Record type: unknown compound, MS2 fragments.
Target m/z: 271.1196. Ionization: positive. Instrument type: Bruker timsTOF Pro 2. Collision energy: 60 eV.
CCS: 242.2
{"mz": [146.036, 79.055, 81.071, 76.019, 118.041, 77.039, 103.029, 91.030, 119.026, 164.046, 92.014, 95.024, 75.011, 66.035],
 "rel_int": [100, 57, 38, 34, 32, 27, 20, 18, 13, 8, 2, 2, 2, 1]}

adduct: [M+H]+
formula: C14H14N4O2
smiles: O=C(NC1CC2CC2C1)c1cc2c(=O)[nH]cnc2cn1
name: N-{bicyclo[3.1.0]hexan-3-yl}-4-oxo-3H,4H-pyrido[3,4-d]pyrimidine-6-carboxamide
